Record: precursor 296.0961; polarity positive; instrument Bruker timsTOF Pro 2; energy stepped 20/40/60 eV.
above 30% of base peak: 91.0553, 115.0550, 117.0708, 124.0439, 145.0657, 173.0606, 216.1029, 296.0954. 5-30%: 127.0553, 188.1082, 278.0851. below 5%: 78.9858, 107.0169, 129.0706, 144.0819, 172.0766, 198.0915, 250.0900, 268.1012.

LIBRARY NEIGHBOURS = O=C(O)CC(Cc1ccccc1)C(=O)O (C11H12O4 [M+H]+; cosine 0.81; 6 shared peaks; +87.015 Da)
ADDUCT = [M+H]+
FORMULA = C14H17NO4S
FRAGMENTS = 173.0606 C11H9O2+, 145.0657 C10H9O+, 117.0708 C9H9+, 115.0550 C9H7+, 91.0553 C7H7+
GROUPS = imide, sulfone, benzene ring
SMILES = CS(=O)(=O)CCN1C(=O)CC(Cc2ccccc2)C1=O
NAME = 3-benzyl-1-(2-methanesulfonylethyl)pyrrolidine-2,5-dione
